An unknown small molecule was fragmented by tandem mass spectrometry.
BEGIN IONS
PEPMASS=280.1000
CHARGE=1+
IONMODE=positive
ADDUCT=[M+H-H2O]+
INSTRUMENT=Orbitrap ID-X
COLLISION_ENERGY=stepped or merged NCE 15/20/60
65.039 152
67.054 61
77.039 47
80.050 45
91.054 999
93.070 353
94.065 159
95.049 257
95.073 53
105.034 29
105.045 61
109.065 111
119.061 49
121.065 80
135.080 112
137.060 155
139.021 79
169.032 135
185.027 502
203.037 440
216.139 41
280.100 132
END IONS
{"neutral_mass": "297.1035", "precursor_ion": "C14H18NO3S+", "formula": "C14H19NO4S", "rdbe": "6", "smiles": "COc1ccc(C)cc1S(=O)(=O)N1CC(O)(C2CC2)C1"}
